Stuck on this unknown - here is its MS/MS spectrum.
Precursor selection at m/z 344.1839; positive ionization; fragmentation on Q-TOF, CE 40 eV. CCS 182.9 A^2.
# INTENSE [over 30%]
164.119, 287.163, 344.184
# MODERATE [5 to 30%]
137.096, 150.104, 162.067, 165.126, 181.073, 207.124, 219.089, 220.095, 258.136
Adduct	[M+H]+
Formula	C16H21N7O2
Smiles	CC(C)c1nnc2n1CC(Nc1c(C#N)c(=O)n(C)c(=O)n1C)CC2
